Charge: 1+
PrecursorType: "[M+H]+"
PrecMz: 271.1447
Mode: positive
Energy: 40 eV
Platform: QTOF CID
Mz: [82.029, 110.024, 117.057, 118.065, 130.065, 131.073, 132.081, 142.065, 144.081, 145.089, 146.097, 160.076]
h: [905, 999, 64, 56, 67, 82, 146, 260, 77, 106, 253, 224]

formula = C16H18N2O2
smiles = c1(C)cc(C(=O)N2CCC(C)c3cccc(C)c32)on1
name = 4,8-dimethyl-1-(3-methyl-1,2-oxazole-5-carbonyl)-1,2,3,4-tetrahydroquinoline
